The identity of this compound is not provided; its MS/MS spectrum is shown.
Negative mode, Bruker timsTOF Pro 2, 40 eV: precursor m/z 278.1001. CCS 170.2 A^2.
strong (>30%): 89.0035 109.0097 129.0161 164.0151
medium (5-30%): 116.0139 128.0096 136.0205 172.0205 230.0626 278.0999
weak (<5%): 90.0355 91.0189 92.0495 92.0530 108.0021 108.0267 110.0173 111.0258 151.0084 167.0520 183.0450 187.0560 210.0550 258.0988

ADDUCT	[M-H]-
PRECURSOR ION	C15H14F2NO2-
FORMULA	C15H15F2NO2
SMILES	C1C2CCC1C1C(NC(=O)c3c(F)ccc(O)c3F)C21
